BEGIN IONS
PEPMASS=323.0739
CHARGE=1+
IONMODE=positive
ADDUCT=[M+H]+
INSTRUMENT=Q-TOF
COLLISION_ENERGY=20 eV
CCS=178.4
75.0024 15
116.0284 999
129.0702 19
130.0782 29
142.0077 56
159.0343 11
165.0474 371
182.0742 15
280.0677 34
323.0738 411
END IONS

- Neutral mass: 322.0655
- Propose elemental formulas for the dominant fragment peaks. 142.0077 C4H4N3OS+, 116.0284 C3H6N3S+
- Molecular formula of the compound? C14H15ClN4OS
- Resolved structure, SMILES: Cc1nnc(NC(=O)NC(c2ccc(Cl)cc2)C2CC2)s1
